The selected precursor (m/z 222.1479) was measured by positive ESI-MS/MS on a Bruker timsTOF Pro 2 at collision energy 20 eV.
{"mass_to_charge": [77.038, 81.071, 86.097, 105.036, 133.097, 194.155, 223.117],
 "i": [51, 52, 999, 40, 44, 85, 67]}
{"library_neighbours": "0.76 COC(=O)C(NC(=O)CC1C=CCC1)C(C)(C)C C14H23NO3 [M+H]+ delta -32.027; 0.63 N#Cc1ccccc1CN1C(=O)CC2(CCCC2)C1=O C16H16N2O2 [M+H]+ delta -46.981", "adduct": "[M+H-CH3OH]+", "neutral_mass": "253.1678", "formula": "C14H23NO3", "fragments": "194.155 C12H20NO+, 86.097 C5H12N+, 81.071 C6H9+", "smiles": "COC(=O)C(NC(=O)C1CC=CCC1)C(C)(C)C"}
